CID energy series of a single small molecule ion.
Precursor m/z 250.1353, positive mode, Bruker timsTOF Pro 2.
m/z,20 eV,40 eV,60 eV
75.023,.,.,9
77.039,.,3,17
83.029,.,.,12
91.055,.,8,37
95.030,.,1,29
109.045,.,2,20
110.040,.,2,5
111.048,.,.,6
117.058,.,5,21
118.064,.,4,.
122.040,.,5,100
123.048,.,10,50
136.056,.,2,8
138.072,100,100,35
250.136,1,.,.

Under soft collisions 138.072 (C8H9FN+) leads; under hard collisions 122.040 (C7H5FN+) leads.
Fragmented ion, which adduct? [M+H]+. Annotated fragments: 138.072 C8H9FN+; 123.048 C7H6FN+; 122.040 C7H5FN+; 117.058 C8H7N+; 109.045 C7H6F+; 95.030 C6H4F+; 91.055 C7H7+; 77.039 C6H5+. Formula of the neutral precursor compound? C13H16FN3O. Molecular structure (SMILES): CC(C)c1nnc(CN(C)c2ccccc2F)o1. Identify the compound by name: 2-fluoro-N-methyl-N-{[5-(propan-2-yl)-1,3,4-oxadiazol-2-yl]methyl}aniline.
